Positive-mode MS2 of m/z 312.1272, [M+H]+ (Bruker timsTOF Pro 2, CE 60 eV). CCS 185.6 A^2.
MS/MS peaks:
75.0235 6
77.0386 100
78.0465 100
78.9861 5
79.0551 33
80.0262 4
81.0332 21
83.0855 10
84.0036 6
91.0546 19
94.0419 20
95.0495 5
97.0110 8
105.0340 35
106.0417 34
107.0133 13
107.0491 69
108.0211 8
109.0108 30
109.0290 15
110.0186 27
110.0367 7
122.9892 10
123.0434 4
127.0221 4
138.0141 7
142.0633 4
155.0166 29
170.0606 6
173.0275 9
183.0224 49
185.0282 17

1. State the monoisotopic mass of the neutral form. 311.1191
2. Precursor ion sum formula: C15H22NO4S+
3. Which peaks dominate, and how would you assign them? 107.0491 C7H7O+; 106.0417 C7H6O+; 105.0340 C7H5O+; 78.0465 C6H6+; 77.0386 C6H5+
4. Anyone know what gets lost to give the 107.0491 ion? C8H15NO3S
5. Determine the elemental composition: C15H21NO4S
6. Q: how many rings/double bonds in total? 6
7. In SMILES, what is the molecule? CS(=O)(=O)c1ccc(OCC(=O)NC2CCCCC2)cc1
8. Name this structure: N-cyclohexyl-2-(4-methanesulfonylphenoxy)acetamide
